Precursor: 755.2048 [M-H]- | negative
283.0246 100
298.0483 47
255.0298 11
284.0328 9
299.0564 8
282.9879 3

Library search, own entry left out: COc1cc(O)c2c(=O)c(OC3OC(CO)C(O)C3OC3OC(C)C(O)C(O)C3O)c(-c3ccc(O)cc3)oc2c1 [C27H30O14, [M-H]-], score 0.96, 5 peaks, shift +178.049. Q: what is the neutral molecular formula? C33H40O20. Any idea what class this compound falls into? Phenylpropanoids and polyketides > Flavonoids. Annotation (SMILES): COc1cc(O)c2c(=O)c(OC3OC(CO)C(O)C(O)C3OC3OCC(O)(CO)C3O)c(-c3ccc(OC4OC(CO)C(O)C(O)C4O)cc3)oc2c1. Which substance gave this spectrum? Complanatoside b. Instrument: Orbitrap ID-X. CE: 60% (normalized).
